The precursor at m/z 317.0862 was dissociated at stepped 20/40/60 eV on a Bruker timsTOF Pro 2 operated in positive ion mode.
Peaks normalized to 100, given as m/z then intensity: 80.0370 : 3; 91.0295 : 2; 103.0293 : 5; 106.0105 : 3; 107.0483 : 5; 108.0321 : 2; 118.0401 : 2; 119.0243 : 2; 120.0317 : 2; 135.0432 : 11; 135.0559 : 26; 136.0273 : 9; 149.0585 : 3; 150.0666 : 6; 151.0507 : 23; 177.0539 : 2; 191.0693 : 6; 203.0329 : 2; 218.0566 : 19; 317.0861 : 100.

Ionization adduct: [M+H]+
Formula: C12H11F3N4O3
Q: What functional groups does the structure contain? amide; methoxy; pyridine; trifluoromethyl
Give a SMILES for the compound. COc1ccc(-c2noc(CC(=O)NCC(F)(F)F)n2)cn1
